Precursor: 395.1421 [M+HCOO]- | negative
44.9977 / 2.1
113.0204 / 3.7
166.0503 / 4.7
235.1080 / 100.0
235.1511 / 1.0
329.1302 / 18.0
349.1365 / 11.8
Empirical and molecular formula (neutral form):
C18H20F2N2O3
Groups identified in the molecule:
amide; alcohol; benzene ring; pyridine; aryl fluoride
Predicted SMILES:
CCc1cc(C(=O)NC(CC)C(O)c2c(F)cccc2F)cc(=O)[nH]1
Instrument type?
Orbitrap ID-X
Which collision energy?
NCE 20
